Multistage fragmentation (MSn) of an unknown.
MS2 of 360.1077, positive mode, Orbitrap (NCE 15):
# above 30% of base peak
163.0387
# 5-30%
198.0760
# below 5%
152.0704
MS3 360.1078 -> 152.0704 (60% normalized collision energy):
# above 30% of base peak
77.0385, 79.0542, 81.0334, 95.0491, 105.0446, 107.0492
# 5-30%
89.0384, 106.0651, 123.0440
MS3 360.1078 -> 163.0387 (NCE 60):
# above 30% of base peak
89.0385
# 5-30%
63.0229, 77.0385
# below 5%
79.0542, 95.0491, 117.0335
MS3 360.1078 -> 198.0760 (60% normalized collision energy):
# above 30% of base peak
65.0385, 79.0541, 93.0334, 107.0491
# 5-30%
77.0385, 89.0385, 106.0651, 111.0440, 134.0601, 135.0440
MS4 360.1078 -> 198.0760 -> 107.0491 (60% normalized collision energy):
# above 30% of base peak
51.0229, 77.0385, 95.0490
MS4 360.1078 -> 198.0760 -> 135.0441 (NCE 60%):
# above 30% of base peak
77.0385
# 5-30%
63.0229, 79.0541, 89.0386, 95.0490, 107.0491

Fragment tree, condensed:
C18H18NO7+ -(C10H8O5)-> C8H10NO2+
C18H18NO7+ -(C9H11NO4)-> C9H7O3+
C18H18NO7+ -(C9H6O3)-> C9H12NO4+ -(C2H5NO3)-> C7H7O+
C18H18NO7+ -(C9H6O3)-> C9H12NO4+ -(CH5NO2)-> C8H7O2+
{"adduct": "[M+H]+", "formula": "C18H17NO7", "class": "Carboxylic acids and derivatives / Amino acids, peptides, and analogues", "name": "trans-Clovamide", "smiles": "N(C(=O)C=Cc1ccc(O)c(O)c1)C(Cc1ccc(O)c(O)c1)C(=O)O"}
